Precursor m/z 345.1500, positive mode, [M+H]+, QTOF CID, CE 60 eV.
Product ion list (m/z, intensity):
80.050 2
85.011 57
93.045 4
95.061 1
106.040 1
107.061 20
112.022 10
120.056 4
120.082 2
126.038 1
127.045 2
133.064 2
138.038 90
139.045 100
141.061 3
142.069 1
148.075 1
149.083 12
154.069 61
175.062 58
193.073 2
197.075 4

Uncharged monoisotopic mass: 344.1419. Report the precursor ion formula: C16H21N6OS+. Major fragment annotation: 154.069 C8H12NS+, 139.045 C7H9NS+, 138.038 C7H8NS+. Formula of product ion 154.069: C8H12NS+. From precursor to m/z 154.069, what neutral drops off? C8H9N5O. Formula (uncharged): C16H20N6OS. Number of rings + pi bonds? 10. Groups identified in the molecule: amide, thiazole, pyrimidine. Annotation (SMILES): Cc1cc(C)n2nc(C(=O)NCCc3csc(C(C)C)n3)nc2n1. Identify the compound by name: 5,7-dimethyl-N-{2-[2-(propan-2-yl)-1,3-thiazol-4-yl]ethyl}-[1,2,4]triazolo[1,5-a]pyrimidine-2-carboxamide.
